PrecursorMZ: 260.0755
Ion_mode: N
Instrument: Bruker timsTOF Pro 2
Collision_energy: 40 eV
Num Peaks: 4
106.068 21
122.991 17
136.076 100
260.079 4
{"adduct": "[M-H]-", "formula": "C14H15NO2S", "fragments": "136.076 C8H10NO-, 122.991 C6H3OS-", "smiles": "COCc1cccc(NC(=O)Cc2ccsc2)c1"}
